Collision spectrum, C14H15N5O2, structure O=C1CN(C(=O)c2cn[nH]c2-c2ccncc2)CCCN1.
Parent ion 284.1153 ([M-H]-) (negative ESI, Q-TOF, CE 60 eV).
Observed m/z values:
Abundant [30-100%] | 115.0425
Less abundant [5-30%] | 114.0343 / 144.0565 [C8H6N3-] / 169.0516 [C9H5N4-]
Low abundance [0-5%] | 143.0490 / 170.0362 [C9H4N3O-] / 184.0401 / 199.0628 [C10H7N4O-]
CCS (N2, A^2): 164.4
